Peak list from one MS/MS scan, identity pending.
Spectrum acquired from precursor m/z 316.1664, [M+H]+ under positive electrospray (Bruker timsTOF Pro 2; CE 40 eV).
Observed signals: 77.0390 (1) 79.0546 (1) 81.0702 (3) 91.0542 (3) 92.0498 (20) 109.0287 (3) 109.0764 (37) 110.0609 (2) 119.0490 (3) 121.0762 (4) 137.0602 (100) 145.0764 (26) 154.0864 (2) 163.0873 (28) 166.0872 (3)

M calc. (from [M+H]+): 316.1664 - 1.0073 = 315.1591 Da
Got 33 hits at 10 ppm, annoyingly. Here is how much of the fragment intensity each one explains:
C14H22FN3O4 -1.0 ppm, 89%
C17H21N3O3 +2.6 ppm, 100%
C11H22N7O2P +5.9 ppm, 100%
C10H18FN9O2 +7.5 ppm, 100%
Tie-break: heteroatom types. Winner C17H21N3O3 (+2.6 ppm, RDBE 9); runner-up C11H22N7O2P needs more element kinds.
Taking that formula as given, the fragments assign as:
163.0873 C9H11N2O+, loss of C8H11NO2
145.0764 C9H9N2+, loss of C8H13NO3
137.0602 C8H9O2+, loss of C9H13N3O
109.0764 C6H9N2+, loss of C11H13NO3
92.0498 C6H6N+, loss of C11H16N2O3
Suggested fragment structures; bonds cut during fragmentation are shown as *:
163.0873 *CCC(=O)Nc1cccc(C)n1
137.0602 *C(=O)c1occc1C(C)C
109.0764 *Nc1cccc(C)n1
92.0498 *c1cccc(C)n1
So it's Cc1cccc(NC(=O)CCNC(=O)c2occc2C(C)C)n1, which fits C17H21N3O3.
